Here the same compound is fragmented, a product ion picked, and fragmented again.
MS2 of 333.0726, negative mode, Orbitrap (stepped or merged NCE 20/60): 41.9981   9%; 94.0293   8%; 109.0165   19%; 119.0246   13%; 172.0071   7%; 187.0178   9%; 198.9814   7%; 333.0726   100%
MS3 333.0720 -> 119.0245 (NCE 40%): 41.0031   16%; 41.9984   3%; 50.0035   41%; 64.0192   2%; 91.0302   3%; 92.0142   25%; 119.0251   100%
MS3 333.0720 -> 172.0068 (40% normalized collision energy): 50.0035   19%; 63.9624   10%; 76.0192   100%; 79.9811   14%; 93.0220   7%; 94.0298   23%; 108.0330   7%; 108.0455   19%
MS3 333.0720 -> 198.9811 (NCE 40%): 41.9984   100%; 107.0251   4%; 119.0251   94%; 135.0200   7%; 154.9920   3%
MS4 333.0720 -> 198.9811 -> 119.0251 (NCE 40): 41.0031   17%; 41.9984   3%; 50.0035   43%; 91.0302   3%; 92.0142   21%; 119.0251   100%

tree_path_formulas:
C13H15F2N2O4S- -(C7H9F2NO)-> C6H6NO3S-
C13H15F2N2O4S- -(C7H12F2)-> C6H3N2O4S-
Adduct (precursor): [M-H]-. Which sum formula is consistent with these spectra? C13H16F2N2O4S. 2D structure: COc1ccc(S(=O)(=O)NC(=O)C2CCC(F)(F)CC2)cn1.
